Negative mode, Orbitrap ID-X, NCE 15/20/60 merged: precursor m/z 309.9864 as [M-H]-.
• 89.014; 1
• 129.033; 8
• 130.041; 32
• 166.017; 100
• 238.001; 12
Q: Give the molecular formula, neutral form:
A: C11H6ClN3O6
Q: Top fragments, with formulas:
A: 238.001 C9H5ClN3O3-; 166.017 C7H5ClN3-; 130.041 C7H4N3-; 129.033 C7H3N3-
Q: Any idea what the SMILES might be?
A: N#Cc1cc(NC(=O)C(=O)O)c(Cl)c(NC(=O)C(=O)O)c1
Q: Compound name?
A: Lodoxamide
